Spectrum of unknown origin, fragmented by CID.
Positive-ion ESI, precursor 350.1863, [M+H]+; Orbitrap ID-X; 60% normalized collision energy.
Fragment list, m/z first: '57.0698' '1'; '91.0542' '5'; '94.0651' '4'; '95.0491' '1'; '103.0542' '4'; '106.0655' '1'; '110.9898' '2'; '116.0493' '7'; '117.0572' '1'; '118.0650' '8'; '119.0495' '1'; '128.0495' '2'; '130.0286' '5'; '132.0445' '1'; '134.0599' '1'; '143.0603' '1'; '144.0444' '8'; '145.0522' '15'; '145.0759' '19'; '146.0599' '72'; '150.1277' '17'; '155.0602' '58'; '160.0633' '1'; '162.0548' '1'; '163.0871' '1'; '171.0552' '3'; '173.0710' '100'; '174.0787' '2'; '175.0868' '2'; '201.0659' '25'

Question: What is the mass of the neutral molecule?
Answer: 349.1790
Question: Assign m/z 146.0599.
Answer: C9H8NO+
Question: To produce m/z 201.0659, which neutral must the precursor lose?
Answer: C10H15N
Question: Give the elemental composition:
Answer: C21H23N3O2
Question: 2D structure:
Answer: CCCCc1ccc(NC(=O)Cc2nn(C)c(=O)c3ccccc23)cc1
